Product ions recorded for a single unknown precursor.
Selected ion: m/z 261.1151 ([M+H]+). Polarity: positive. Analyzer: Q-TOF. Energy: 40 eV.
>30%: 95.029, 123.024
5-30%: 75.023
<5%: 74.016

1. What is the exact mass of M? 260.1073
2. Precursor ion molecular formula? C13H14FN4O+
3. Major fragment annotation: 123.024 C7H4FO+; 95.029 C6H4F+; 75.023 C6H3+
4. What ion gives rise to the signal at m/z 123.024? C7H4FO+
5. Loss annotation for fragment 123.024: C6H10N4
6. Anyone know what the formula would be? C13H13FN4O
7. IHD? 9
8. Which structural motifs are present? amide, benzene ring, aryl fluoride
9. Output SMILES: Cc1nnc(NC(=O)c2cccc(F)c2)n1C1CC1
